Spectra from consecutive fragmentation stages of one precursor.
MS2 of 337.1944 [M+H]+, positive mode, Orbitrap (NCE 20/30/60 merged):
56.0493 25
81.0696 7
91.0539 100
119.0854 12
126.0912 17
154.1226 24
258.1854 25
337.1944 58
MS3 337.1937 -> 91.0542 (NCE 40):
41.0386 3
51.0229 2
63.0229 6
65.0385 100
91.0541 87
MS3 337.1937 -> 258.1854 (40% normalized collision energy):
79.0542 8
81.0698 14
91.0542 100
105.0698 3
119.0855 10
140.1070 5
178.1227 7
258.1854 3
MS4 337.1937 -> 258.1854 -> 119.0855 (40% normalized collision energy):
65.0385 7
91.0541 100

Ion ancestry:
C18H29N2O2S+ -(C11H22N2O2S)-> C7H7+
C18H29N2O2S+ -(CH5NOS)-> C17H24NO+ -(C8H13NO)-> C9H11+
What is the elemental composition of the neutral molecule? C18H28N2O2S
Proposed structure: CN=S1(=O)CCC2(CC1)CN(CC(C)c1ccccc1)CCO2
